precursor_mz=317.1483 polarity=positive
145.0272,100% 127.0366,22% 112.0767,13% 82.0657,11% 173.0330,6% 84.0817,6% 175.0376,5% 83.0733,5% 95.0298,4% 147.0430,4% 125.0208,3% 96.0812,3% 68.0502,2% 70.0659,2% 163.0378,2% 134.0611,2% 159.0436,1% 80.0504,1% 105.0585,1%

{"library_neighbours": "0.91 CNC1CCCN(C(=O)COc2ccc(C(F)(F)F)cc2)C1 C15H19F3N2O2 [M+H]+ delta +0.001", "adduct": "[M+H]+", "candidate_formulas": "C15H19F3N2O2 (+3.7 ppm), C13H16N8O2 (+4.4 ppm), C8H16F4N8O (+8.6 ppm); 44 CHNOPSFCl formulas within 10 ppm", "formula": "C15H19F3N2O2", "fragments": "145.0272 C7H4F3+; 112.0767 C6H10NO+; 82.0657 C5H8N+", "smiles": "CNCC1CCN(C(=O)COc2cccc(C(F)(F)F)c2)C1", "instrument": "Bruker timsTOF Pro 2", "collision_energy": "60 eV"}
